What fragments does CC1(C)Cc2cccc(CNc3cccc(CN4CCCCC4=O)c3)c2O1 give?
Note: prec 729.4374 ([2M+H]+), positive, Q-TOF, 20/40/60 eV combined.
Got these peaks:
119.050 (2), 120.081 (3), 161.096 (100), 205.134 (2), 217.134 (14), 266.155 (7), 365.223 (61)
